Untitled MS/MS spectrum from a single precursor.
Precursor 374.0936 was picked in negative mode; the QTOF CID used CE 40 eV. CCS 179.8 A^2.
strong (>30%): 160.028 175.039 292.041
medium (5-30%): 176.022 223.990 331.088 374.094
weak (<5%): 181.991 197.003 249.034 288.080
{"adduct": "[M-H]-", "neutral_mass": "375.1001", "precursor_ion": "C16H16N5O4S-", "fragments": "292.041 C12H10N3O4S-", "formula": "C16H17N5O4S", "rdbe": "11", "groups": "sulfonamide, benzene ring, imidazole, pyrimidine", "smiles": "Cn1ccnc1C(NS(=O)(=O)c1ccc2[nH]c(=O)[nH]c(=O)c2c1)C1CC1"}
